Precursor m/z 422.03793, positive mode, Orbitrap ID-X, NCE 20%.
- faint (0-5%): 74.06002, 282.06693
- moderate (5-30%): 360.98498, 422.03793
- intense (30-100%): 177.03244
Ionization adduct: [M+H]+. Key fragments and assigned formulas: 360.98498 C15H10BrF4O+, 282.06693 C15H10F4O+, 177.03244 C8H5F4+. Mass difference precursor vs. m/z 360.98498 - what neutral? C2H7NO. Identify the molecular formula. C17H16BrF4NO2. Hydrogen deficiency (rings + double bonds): 8. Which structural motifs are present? alcohol, secondary amine, benzene ring, trifluoromethyl, aryl fluoride, aryl bromide. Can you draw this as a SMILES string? OCCNCc1cc(Br)ccc1OCc1ccc(F)c(C(F)(F)F)c1. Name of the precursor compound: USP25/28 inhibitor AZ1.
